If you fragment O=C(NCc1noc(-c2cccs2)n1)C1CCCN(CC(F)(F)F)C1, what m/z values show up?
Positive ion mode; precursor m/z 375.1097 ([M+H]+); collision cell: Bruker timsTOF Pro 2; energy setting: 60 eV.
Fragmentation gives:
83.0102 9
110.0215 49
112.0372 17
124.0376 7
126.0528 23
138.0530 57
166.0843 100
